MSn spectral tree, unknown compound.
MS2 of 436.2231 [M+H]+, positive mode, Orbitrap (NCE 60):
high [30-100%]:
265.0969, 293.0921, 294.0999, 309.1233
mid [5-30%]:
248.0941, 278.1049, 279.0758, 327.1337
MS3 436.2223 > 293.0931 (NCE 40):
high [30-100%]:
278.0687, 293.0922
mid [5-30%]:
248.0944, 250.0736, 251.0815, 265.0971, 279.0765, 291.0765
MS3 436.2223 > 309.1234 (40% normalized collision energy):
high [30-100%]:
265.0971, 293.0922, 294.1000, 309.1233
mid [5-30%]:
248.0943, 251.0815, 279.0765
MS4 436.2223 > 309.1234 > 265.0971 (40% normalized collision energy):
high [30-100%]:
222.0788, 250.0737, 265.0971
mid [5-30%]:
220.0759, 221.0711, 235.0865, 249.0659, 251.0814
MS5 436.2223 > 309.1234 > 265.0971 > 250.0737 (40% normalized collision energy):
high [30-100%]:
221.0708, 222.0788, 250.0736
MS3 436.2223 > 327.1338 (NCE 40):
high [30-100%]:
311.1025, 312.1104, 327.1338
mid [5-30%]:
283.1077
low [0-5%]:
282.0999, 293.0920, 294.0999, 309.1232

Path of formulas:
C25H30N3O4+ -(C8H17NO)-> C17H13N2O3+
C25H30N3O4+ -(C7H13NO)-> C18H17N2O3+ -(C2H4O)-> C16H13N2O2+ -(CH3)-> C15H10N2O2+
MolecularFormula: C25H29N3O4. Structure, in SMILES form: COc1ccc(Nc2cc(C(=O)N3CCCC(C)C3)nc3cc(OC)c(OC)cc23)cc1. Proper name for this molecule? 6,7-DIMETHOXY-N-(4-METHOXYPHENYL)-2-(3-METHYLPIPERIDINE-1-CARBONYL)QUINOLIN-4-AMINE.
